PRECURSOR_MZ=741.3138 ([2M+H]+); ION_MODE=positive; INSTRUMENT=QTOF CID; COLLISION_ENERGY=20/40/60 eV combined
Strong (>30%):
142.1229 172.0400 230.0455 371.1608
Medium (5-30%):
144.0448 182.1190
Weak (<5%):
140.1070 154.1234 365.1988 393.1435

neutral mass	370.1529
formula	C20H22N2O5
smiles	O=C(OCC(=O)N1CCOC2CCCCC21)c1cc2ccccc2c(=O)[nH]1
